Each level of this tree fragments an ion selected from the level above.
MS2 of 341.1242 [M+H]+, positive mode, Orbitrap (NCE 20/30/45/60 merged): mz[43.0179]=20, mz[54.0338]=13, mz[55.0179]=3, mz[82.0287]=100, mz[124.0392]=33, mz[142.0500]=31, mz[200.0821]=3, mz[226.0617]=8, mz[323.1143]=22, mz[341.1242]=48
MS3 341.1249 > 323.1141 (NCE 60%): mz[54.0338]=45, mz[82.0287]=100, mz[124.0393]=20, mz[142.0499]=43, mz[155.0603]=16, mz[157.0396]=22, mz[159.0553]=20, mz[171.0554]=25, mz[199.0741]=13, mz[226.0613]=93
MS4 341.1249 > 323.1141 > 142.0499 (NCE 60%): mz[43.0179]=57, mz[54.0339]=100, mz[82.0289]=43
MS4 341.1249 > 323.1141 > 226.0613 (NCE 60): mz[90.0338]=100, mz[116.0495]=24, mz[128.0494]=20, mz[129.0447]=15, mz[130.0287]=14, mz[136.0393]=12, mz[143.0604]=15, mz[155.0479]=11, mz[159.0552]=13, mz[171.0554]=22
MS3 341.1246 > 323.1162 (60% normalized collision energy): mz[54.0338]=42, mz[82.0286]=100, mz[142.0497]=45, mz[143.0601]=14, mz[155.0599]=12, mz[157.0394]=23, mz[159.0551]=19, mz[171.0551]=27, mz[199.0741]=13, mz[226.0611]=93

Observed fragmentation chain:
C17H17N4O4+ -(H2O)-> C17H15N4O3+ -(C5H7NO)-> C12H8N3O2+
formula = C17H16N4O4
smiles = Cc1noc(C)c1C(=O)Nc1cccc(-n2ncc(C(=O)O)c2C)c1
